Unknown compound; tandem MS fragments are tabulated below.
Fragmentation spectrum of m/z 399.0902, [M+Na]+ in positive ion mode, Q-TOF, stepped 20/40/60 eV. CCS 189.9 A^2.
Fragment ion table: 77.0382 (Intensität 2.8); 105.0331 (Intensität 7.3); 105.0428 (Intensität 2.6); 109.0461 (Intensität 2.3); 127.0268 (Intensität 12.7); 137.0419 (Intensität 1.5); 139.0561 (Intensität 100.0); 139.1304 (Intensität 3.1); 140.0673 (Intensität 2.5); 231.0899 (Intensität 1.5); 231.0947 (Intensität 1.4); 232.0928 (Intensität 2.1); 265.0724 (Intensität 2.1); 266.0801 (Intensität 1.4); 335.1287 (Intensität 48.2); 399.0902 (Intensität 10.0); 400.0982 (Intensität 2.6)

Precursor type [M+Na]+; M(neutral) = 399.0902 - 22.9892 = 376.1010 Da.
144 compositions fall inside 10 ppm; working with C17H17FN4O3S (+1.2 ppm; RDBE 11).
Reading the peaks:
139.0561 C8H8FO+, loss of C9H9N4NaO2S
105.0331 C7H5O+, loss of C10H12FN4NaO2S
Taken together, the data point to 2-{4-ethyl-5-[(3-fluoro-4-methoxyphenyl)methanesulfonyl]-4H-1,2,4-triazol-3-yl}pyridine (C17H17FN4O3S; c1(-c2nnc(S(=O)(=O)Cc3ccc(OC)c(F)c3)n2CC)ccccn1).
